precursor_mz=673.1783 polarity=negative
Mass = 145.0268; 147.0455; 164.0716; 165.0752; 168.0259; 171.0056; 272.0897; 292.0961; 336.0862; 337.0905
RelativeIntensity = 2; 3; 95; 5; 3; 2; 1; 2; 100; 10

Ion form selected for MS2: [2M-H]-. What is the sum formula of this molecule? C17H14F3NO3. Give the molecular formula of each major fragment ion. 164.0716 C9H10NO2-; 147.0455 C9H7O2-. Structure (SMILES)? O=C(Cc1cc(F)c(F)cc1F)NC(Cc1ccccc1)C(=O)O. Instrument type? Bruker timsTOF Pro 2. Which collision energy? 40 eV. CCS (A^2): 240.4.
